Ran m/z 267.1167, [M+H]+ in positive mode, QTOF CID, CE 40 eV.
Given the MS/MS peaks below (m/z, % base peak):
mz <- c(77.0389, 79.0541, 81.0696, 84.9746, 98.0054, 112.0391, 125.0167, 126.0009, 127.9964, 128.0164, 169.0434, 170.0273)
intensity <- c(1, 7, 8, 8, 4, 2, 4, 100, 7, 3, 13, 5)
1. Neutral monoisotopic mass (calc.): 266.1089
2. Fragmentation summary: 170.0273 C7H8NO2S+, 169.0434 C7H9N2OS+, 128.0164 C5H6NOS+, 126.0009 C5H4NOS+, 125.0167 C5H5N2S+, 98.0054 C4H4NS+, 81.0696 C6H9+, 79.0541 C6H7+
3. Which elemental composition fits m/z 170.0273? C7H8NO2S+
4. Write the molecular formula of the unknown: C13H18N2O2S
5. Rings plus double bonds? 6
6. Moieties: amide, morpholine
7. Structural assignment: c1(C(=O)N2CCOCC23CCCC3)csnc1C
8. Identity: 6-(3-methyl-1,2-thiazole-4-carbonyl)-9-oxa-6-azaspiro[4.5]decane
